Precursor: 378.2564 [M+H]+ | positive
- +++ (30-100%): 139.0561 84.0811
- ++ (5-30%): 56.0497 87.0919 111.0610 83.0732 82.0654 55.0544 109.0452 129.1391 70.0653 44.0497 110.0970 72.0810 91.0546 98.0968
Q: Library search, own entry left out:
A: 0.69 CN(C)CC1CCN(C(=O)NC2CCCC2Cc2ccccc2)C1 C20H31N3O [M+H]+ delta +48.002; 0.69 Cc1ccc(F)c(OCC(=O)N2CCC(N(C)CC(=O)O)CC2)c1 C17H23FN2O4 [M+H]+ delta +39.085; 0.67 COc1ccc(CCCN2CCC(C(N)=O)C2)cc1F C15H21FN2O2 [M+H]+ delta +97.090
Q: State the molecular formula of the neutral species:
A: C21H32FN3O2
Q: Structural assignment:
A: CC(Oc1cccc(F)c1)C(=O)N1CCC(N2CCN(C(C)C)CC2)CC1
Q: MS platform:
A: Orbitrap ID-X
Q: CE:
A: 60% (normalized)
